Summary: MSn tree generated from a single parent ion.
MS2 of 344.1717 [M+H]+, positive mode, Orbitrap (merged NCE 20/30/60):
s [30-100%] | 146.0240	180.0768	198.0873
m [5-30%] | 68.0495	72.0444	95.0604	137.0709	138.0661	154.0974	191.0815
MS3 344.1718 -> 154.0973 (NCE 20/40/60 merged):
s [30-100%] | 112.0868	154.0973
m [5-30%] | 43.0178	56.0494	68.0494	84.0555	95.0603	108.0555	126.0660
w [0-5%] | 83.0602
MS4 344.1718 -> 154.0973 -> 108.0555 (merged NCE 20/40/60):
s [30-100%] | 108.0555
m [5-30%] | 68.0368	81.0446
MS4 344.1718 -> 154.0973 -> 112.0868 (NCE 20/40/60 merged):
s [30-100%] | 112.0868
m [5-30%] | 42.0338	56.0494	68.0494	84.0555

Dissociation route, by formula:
C17H22N5O3+ -(C10H10N2O2)-> C7H12N3O+ -(C2H6O)-> C5H6N3+
C17H22N5O3+ -(C10H10N2O2)-> C7H12N3O+ -(C2H2O)-> C5H10N3+
FORMULA: C17H21N5O3
SMILES: Cc1nc(C2CCN(C(=O)Nc3ccc(C(=O)N(C)C)cc3)C2)no1
